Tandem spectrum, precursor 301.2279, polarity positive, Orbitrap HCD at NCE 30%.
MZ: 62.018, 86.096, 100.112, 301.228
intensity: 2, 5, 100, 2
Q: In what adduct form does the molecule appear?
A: [M+H]+
Q: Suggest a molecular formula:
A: C19H28N2O
Q: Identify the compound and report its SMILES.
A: c12cc3c(c(NC(=O)C(C)N(CC)CC)c1CCC2)CCC3
Q: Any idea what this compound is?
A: 2-(diethylamino)-N-(1,2,3,5,6,7-hexahydro-s-indacen-4-yl)propanamide
